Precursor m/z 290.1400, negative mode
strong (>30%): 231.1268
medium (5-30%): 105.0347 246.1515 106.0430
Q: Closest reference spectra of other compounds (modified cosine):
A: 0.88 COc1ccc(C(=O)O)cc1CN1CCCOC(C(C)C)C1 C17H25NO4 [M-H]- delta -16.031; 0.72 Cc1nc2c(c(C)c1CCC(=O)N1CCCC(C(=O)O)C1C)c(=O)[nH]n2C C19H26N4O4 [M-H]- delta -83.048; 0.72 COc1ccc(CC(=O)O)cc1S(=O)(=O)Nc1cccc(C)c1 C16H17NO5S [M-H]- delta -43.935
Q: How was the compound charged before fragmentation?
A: [M-H]-
Q: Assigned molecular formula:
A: C16H21NO4
Q: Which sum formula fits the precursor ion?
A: C16H20NO4-
Q: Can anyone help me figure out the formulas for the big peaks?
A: 246.1515 C15H20NO2-, 231.1268 C14H17NO2-, 105.0347 C7H5O-
Q: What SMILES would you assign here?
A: COc1ccc(C(=O)O)cc1CN1CCOC2CCCC21
Q: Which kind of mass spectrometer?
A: Bruker timsTOF Pro 2
Q: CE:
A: 40 eV
Q: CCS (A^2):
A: 178.5
